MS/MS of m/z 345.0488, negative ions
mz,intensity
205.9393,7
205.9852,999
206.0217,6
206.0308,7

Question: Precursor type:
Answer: [M-H]-
Question: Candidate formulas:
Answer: C15H14N4O2S2 (+0.7 ppm), C12H10ClF3N6O (+1.2 ppm), C9H20Cl2N6S2 (-2.1 ppm), C10H6F4N8O2 (+3.2 ppm); 64 CHNOPSFCl formulas within 5 ppm
Question: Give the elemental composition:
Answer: C15H14N4O2S2
Question: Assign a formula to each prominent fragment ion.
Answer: 205.9852 C8H4N3S2-
Question: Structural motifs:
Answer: urea; benzene ring; thiazole
Question: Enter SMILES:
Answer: C=CC1OCCC1NC(=O)Nc1nc2ccc3scnc3c2s1
Question: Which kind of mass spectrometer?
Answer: Orbitrap ID-X
Question: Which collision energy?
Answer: NCE 30
